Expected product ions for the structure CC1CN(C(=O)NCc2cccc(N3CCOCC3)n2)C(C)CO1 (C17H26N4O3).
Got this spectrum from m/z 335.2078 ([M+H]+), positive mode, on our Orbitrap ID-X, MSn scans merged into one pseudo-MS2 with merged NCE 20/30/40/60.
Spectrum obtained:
65.0385[6%][C5H5+] 77.0385[4%][C6H5+] 79.0541[4%][C6H7+] 89.0385[4%] 91.0416[4%][C6H5N+] 92.0494[4%][C6H6N+] 95.0490[4%][C6H7O+] 106.0650[10%][C7H8N+] 120.0681[8%][C7H8N2+] 121.0759[3%][C7H9N2+] 132.0681[7%][C8H8N2+] 133.0759[24%][C8H9N2+] 135.1167[12%] 177.1022[100%][C10H13N2O+] 195.1128[9%] 220.1081[44%][C11H14N3O2+]
